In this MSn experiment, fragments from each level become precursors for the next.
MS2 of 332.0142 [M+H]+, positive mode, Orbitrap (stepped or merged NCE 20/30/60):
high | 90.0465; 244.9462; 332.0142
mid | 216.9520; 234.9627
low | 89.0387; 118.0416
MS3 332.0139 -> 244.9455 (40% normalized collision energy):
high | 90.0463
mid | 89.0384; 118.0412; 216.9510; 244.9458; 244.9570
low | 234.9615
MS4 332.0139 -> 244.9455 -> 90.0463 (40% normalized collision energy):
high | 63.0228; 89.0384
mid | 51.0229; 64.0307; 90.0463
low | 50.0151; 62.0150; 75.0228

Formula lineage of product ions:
C12H15INO2+ -(C4H9NO)-> C8H6IO+ -(CIO)-> C7H6+
Question: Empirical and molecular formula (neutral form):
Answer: C12H14INO2
Question: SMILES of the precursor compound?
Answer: Cc1ccc(C(=O)N2CCOCC2)cc1I
